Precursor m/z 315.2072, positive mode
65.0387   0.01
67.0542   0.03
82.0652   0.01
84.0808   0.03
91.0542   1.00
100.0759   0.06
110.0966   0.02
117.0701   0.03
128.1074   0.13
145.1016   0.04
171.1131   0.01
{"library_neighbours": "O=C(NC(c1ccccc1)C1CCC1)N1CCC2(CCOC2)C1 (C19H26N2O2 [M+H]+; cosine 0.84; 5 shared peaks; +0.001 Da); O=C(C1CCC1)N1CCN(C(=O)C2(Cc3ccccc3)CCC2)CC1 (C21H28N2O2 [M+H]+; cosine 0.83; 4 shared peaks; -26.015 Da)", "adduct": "[M+H]+", "formula": "C19H26N2O2", "fragments": "145.1016 C11H13+, 128.1074 C7H14NO+, 100.0759 C5H10NO+, 91.0542 C7H7+, 67.0542 C5H7+", "smiles": "O=C(NC(c1ccccc1)C1CCC1)N1CCOC2(CCC2)C1", "instrument": "Bruker timsTOF Pro 2", "collision_energy": "40 eV", "ccs": "176.8"}
